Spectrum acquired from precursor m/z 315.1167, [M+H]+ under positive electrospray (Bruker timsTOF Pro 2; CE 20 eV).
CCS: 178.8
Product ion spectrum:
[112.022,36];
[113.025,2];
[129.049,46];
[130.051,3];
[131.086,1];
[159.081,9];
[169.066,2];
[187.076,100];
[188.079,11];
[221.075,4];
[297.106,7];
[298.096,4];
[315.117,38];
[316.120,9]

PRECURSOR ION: C17H19N2O2S+
FORMULA: C17H18N2O2S
SMILES: Cc1cnc(CNC(=O)C2CC23CCOc2ccccc23)s1
NAME: N-[(5-methyl-1,3-thiazol-2-yl)methyl]-2,3-dihydrospiro[1-benzopyran-4,1'-cyclopropane]-3'-carboxamide
